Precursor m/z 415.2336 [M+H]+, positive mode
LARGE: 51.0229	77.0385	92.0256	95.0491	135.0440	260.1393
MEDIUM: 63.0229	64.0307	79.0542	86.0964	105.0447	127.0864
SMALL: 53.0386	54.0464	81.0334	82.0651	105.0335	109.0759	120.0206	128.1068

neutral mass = 414.2267
candidate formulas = C18H35FO9 (-0.5 ppm), C22H30N4O4 (-0.9 ppm), C19H39FO4S2 (-2.6 ppm), C19H31FN4O5 (-3.7 ppm), C16H35ClN4O6 (+4.4 ppm); 42 CHNOPSFCl formulas within 5 ppm
formula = C22H30N4O4
precursor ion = C22H31N4O4+
smiles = C(NC(C)=O)(C(=O)N1CCC(c2noc(-c3ccccc3OC)n2)CC1)C(C)CC
instrument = Orbitrap ID-X, MSn scans merged into one pseudo-MS2
collision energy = merged NCE 15/20/30/40/60
